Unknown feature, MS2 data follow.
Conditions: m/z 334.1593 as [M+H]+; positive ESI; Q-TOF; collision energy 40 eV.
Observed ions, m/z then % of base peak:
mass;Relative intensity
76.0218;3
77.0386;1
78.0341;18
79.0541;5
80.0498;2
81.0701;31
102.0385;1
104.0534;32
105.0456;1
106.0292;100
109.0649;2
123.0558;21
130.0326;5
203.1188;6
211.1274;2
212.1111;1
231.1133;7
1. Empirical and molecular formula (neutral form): C17H23N3O2S
2. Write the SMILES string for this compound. O=C(NC1CCC(C(=O)N2CCSCC2)CC1)c1ccncc1
